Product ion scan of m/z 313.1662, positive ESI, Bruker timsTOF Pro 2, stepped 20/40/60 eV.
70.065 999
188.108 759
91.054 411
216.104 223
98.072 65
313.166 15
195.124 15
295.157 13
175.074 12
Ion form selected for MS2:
[M+H]+
Formula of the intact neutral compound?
C17H20N4O2
Fragment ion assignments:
216.104 C13H14NO2+; 188.108 C12H14NO+; 98.072 C4H8N3+; 91.054 C7H7+; 70.065 C4H8N+
List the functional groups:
amide, benzene ring, pyrrolidine, pyrazole
Please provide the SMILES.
C(=O)(Nc1cc(C)n[nH]1)C1CCCN1C(=O)Cc1ccccc1
